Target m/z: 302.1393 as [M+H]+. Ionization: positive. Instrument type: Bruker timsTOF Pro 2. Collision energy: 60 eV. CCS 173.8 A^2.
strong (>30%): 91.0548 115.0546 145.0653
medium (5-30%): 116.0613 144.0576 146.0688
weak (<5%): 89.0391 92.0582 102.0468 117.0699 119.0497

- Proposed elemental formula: C17H19NO4
- What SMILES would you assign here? Cc1ccc2oc(CN3CC4COCC4(C(=O)O)C3)cc2c1
